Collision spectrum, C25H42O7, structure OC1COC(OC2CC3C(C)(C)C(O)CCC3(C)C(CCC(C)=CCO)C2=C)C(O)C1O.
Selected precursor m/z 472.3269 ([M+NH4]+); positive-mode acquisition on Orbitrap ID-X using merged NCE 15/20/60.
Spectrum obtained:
INTENSE at m/z 269.227 / 287.237 / 305.248.
MODERATE at m/z 67.054 / 81.070 / 93.070 / 95.085 / 105.070 / 107.085 / 109.101 / 119.085 / 121.101 / 133.101 / 145.101 / 147.117 / 161.132.
